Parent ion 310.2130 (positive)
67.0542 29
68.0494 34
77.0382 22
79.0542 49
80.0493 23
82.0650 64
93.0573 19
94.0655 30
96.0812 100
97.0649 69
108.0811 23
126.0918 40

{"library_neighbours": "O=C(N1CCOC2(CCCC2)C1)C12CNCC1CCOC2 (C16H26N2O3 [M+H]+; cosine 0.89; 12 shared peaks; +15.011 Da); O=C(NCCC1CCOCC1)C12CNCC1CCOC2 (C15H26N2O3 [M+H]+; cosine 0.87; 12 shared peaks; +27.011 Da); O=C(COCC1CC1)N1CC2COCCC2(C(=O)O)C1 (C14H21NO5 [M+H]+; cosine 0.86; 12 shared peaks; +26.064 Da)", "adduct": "[M+H]+", "neutral_mass": "309.2052", "formula": "C16H27N3O3", "rdbe": "5", "smiles": "O=C(N1CCC2(CC1)CNCCO2)C12CNCC1CCOC2", "instrument": "Bruker timsTOF Pro 2", "collision_energy": "60 eV", "ccs": "176.4"}
